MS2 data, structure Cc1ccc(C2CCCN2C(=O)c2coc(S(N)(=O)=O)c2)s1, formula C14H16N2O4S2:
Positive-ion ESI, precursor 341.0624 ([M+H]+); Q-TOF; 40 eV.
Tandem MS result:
dominant [> 30 %]:
173.986 [C5H4NO4S+]
intermediate [5–30 %]:
111.027 [C6H7S+],117.071,151.058 [C9H11S+],175.981
minor [≤ 5 %]:
83.013,115.055,136.035 [C8H8S+],149.042 [C9H9S+]
